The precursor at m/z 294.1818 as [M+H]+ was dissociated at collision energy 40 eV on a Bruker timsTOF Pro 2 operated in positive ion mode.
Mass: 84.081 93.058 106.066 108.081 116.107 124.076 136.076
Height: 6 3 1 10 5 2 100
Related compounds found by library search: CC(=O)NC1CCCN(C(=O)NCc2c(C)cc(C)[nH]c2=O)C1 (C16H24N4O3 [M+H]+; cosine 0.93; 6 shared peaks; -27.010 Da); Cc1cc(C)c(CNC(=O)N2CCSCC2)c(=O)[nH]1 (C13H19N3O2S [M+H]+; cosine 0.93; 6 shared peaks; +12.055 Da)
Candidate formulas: C15H23N3O3 (+2.0 ppm), C13H25F2N3S (+2.7 ppm), C10H24ClN7O (+4.9 ppm), C12H27N3O3S (-9.5 ppm); 13 CHNOPSFCl formulas within 10 ppm
Proposed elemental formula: C15H23N3O3
Write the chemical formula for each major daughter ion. 136.076 C8H10NO+, 116.107 C6H14NO+, 108.081 C7H10N+, 93.058 C6H7N+, 84.081 C5H10N+
Best-matching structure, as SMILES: COCCN(C(=O)NCc1c(C)cc(C)[nH]c1=O)C1CC1
